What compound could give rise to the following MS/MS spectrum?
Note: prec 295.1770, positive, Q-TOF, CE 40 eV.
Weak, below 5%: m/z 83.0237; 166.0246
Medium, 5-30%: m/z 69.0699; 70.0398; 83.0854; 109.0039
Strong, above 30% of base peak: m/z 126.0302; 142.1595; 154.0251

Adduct [M+H]+ -> M = 295.1770 - 1.0073 = 294.1697 Da
Exam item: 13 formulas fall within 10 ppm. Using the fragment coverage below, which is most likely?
C14H22N4O3 +1.8 ppm, 100%
C12H24F2N4S +2.5 ppm, 96%
C12H27N2O4P -3.8 ppm, 96%
C9H23ClN8O +4.7 ppm, 99%
The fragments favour C14H22N4O3 (+1.8 ppm; RDBE 6).
Product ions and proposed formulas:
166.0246 C6H4N3O3+, loss of C8H19N
154.0251 C5H4N3O3+, loss of C9H19N
142.1595 C9H20N+, loss of C5H3N3O3
126.0302 C4H4N3O2+, loss of C10H19NO
109.0039 C4HN2O2+, loss of C10H22N2O
83.0854 C6H11+, loss of C8H12N4O3
69.0699 C5H9+, loss of C9H14N4O3
Structure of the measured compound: 5-amino-6-[2-(2-methylpropyl)piperidine-1-carbonyl]-1,2,3,4-tetrahydropyrimidine-2,4-dione, C14H22N4O3, CC(C)CC1CCCCN1C(=O)c1[nH]c(=O)[nH]c(=O)c1N.
